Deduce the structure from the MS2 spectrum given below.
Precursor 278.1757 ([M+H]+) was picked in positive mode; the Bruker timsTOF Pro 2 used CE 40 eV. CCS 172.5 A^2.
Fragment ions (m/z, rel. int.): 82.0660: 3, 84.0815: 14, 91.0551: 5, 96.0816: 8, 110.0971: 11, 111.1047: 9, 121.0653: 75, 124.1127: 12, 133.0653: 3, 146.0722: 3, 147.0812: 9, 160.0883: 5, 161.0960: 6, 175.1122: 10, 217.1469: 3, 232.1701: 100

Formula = C16H23NO3
Smiles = COc1ccc(CC2CCN(C(C)C(=O)O)CC2)cc1
